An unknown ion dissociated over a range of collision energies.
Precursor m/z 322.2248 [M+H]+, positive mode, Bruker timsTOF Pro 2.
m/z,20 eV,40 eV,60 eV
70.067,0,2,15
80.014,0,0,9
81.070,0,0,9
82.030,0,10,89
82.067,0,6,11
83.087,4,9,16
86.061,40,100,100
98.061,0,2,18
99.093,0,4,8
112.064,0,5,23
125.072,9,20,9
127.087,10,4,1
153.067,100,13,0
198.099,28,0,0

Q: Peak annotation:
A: 198.099 C7H12N5O2+, 86.061 C4H8NO+, 83.087 C6H11+, 82.067 C5H8N+, 70.067 C4H8N+
Q: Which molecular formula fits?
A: C16H27N5O2
Q: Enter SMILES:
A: CCCCC(NC(=O)c1cn(CC(=O)N(C)C)nn1)C1CCC1
